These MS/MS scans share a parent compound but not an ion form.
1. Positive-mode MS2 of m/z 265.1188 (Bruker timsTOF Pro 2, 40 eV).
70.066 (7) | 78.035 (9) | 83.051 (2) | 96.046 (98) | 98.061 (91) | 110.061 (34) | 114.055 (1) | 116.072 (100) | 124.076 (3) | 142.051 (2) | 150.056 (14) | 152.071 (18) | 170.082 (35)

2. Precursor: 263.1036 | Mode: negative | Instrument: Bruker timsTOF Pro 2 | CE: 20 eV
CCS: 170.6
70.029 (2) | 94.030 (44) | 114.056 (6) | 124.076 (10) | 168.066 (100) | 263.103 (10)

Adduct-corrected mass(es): 264.1115 from 265.1188 as [M+H]+, 264.1109 from 263.1036 as [M-H]-.
What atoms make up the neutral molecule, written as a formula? C13H16N2O4. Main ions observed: from the [M-H]- precursor, 168.066 C8H10NO3-; 124.076 C7H10NO-; 114.056 C5H8NO2-; 94.030 C5H4NO-. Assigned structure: O=C(O)C1CCN(C(=O)CCn2ccccc2=O)C1.
